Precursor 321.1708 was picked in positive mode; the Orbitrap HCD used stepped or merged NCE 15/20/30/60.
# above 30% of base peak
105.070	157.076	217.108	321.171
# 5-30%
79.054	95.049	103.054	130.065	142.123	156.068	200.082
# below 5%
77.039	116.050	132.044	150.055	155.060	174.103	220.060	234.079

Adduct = [M+H]+
Neutral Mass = 320.1637
Candidate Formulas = C11H21F5N4O (-0.1 ppm), C19H20N4O (-0.6 ppm), C16H29FOS2 (-2.7 ppm), C16H21FN4O2 (-4.2 ppm); 15 CHNOPSFCl formulas within 5 ppm
Formula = C19H20N4O
Fragments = 217.108 C11H13N4O+; 200.082 C11H10N3O+; 157.076 C10H9N2+; 130.065 C9H8N+; 105.070 C8H9+
Smiles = c1ccc(-n2ccnc2)c(CNC(=O)NC(C)c2ccccc2)c1
